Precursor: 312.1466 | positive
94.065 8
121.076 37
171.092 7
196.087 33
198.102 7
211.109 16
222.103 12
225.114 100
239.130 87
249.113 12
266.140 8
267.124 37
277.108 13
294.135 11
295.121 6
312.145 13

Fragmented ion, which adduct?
[M+H]+
Monoisotopic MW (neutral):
311.1382
Formula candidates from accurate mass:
C8H19ClFN9O (+2.6 ppm), C16H17N5O2 (+3.5 ppm), C12H22FNO7 (+4.2 ppm), C13H27ClNO3P (-7.7 ppm); 28 CHNOPSFCl formulas within 10 ppm
Molecular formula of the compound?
C16H17N5O2
Contained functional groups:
amide; alcohol; pyridine; pyrimidine
Top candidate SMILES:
NC(=O)C1(O)CN(c2nc(-c3ccccn3)nc3c2CCC3)C1
Which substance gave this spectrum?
3-hydroxy-1-[2-(pyridin-2-yl)-5H,6H,7H-cyclopenta[d]pyrimidin-4-yl]azetidine-3-carboxamide
Instrument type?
Bruker timsTOF Pro 2
CE:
40 eV
Collision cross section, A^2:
174.3
